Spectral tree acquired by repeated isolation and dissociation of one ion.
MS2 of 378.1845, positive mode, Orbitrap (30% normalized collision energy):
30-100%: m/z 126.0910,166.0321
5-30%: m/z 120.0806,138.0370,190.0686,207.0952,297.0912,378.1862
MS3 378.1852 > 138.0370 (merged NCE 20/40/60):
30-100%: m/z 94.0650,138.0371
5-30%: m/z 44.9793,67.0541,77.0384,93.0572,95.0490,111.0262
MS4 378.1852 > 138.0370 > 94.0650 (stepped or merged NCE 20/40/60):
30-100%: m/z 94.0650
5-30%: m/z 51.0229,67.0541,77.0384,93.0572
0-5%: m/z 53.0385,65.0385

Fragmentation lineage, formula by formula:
C19H28N3O3S+ -(C12H20N2O3)-> C7H8NS+ -(CS)-> C6H8N+
Which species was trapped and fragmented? [M+H]+
Determine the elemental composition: C19H27N3O3S
Best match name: 1-AZEPANYL(1-BUTYL-7-METHYL-4,4-DIOXIDO-1H-4,1,2-BENZOTHIADIAZIN-3-YL)METHANONE
Proposed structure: O=C(C1=NN(CCCC)c2cc(C)ccc2S1(=O)=O)N1CCCCCC1
